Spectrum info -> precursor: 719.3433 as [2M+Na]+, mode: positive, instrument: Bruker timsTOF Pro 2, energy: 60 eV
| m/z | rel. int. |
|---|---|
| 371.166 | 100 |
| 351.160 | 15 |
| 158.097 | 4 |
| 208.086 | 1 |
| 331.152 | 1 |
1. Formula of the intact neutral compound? C18H22F2N4O
2. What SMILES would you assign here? CC(C)(NC(=O)C1CCCC(F)(F)C1)c1cn(-c2ccccc2)nn1
